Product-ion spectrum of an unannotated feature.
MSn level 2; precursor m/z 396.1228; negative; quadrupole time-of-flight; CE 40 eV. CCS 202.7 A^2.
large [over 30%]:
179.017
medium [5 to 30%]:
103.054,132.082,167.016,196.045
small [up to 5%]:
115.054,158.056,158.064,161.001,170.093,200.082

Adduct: [M+HCOO]-
Neutral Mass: 351.1253
Fragments: 196.045 C9H10NO2S-, 179.017 C9H7O2S-, 167.016 C8H7O2S-, 132.082 C9H10N-, 103.054 C8H7-
Formula: C16H21N3O4S
Smiles: CN1CCCC(NC(=O)NCC2CS(=O)(=O)c3ccccc32)C1=O
Name: 3-[(1,1-dioxo-2,3-dihydro-1lambda6-benzothiophen-3-yl)methyl]-1-(1-methyl-2-oxopiperidin-3-yl)urea
